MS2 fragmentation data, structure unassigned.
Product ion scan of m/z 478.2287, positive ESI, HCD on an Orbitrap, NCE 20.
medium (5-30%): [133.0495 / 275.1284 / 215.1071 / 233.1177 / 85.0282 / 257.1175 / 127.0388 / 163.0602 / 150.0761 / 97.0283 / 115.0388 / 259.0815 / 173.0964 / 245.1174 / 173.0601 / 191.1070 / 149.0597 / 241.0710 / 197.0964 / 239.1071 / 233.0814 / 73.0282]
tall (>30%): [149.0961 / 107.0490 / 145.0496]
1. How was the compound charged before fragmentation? [M+NH4]+
2. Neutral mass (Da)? 460.1945
3. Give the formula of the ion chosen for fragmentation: C21H36NO11+
4. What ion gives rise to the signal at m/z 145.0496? C6H9O4+
5. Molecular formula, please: C21H32O11
6. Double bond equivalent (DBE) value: 6
7. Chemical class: Fatty acyl glycosides
8. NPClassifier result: Shikimates and Phenylpropanoids > Phenylethanoids (C6-C2)
9. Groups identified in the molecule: phenol, alcohol, glycoside, benzene ring
10. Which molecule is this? 6''-Arabinosylrhododendrin
11. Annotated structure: CC(CCc1ccc(O)cc1)OC1OC(COC2OC(CO)C(O)C2O)C(O)C(O)C1O
12. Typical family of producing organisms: Betulaceae
